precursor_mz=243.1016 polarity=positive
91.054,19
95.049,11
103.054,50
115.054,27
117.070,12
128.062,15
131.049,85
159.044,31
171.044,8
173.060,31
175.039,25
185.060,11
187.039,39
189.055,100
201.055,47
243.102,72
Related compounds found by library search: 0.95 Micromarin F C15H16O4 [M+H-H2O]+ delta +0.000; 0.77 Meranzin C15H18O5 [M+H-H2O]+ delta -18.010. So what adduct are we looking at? [M+H-H2O]+. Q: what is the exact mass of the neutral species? 260.1049. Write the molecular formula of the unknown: C15H16O4. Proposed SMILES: C=C(C)C(O)Cc1c(OC)ccc2ccc(=O)oc12. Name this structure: Auraptenol. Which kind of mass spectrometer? Orbitrap ID-X. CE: stepped or merged NCE 20/30/60.
